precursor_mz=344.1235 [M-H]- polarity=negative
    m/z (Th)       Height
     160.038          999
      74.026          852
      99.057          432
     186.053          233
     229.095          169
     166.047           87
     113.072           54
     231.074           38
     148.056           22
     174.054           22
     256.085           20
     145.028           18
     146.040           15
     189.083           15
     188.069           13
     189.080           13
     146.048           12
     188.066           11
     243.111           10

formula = C15H18F3N3O3
diagnostic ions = 74.026 = glycinate
smiles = O=C(O)CNC(=O)CN1CCN(c2ccc(C(F)(F)F)cc2)CC1
name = 2-(2-{4-[4-(trifluoromethyl)phenyl]piperazin-1-yl}acetamido)acetic acid
instrument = Bruker timsTOF Pro 2
collision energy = 40 eV
ccs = 187.1
